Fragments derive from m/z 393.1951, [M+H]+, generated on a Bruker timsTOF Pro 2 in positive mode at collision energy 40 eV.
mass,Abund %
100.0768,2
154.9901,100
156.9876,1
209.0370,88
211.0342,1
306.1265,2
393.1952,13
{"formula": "C21H29ClN2O3", "smiles": "O=C(c1ccc(OC2CCC2)cc1Cl)N1CCCC(CN2CCOCC2)C1"}
